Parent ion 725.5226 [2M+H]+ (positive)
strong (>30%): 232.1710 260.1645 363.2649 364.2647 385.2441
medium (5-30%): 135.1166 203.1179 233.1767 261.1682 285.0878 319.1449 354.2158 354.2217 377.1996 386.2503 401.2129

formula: C21H34N2O3
fragments: 363.2649 C21H35N2O3+, 260.1645 C16H22NO2+, 232.1710 C15H22NO+, 203.1179 C12H15N2O+, 135.1166 C10H15+
groups: amide, methoxy, pyrrolidine
smiles: C(=O)(NC(CC)COC)C1CCCN1C(=O)C12CC3CC(CC(C3)C1)C2
name: 1-(adamantane-1-carbonyl)-N-(1-methoxybutan-2-yl)pyrrolidine-2-carboxamide
instrument: Bruker timsTOF Pro 2
collision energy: stepped 20/40/60 eV
ccs: 266.0
